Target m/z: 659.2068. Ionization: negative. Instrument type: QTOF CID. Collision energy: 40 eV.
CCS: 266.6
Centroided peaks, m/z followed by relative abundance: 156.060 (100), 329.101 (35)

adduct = [2M-H]-
neutral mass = 330.1074
formula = C12H16F2N6OS
precursor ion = C24H31F4N12O2S2-
fragments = 156.060 C6H10N3S-
smiles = CC(C)Cc1nnc(NC(=O)Nc2cnn(CC(F)F)c2)s1
name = 1-[1-(2,2-difluoroethyl)-1H-pyrazol-4-yl]-3-[5-(2-methylpropyl)-1,3,4-thiadiazol-2-yl]urea
